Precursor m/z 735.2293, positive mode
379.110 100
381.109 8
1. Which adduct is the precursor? [2M+Na]+
2. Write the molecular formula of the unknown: C19H20N2O3S
3. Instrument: Bruker timsTOF Pro 2
4. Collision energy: 40 eV
5. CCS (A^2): 262.0
